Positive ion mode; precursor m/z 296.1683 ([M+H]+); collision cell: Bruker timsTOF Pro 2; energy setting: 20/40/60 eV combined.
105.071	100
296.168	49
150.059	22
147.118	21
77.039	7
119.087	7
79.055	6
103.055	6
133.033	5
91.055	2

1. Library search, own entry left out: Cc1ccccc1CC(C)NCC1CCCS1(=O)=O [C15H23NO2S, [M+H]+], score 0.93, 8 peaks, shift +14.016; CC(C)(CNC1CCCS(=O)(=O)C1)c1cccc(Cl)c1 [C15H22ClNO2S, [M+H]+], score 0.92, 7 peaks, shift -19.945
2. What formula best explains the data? C16H25NO2S
3. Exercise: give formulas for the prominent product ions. 150.059 C5H12NO2S+, 147.118 C11H15+, 119.087 C9H11+, 79.055 C6H7+, 77.039 C6H5+
4. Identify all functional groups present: sulfone; secondary amine; benzene ring
5. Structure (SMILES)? Cc1ccccc1C(C)(C)CNC1CCCS(=O)(=O)C1
6. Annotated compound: 3-{[2-methyl-2-(2-methylphenyl)propyl]amino}-1lambda6-thiane-1,1-dione
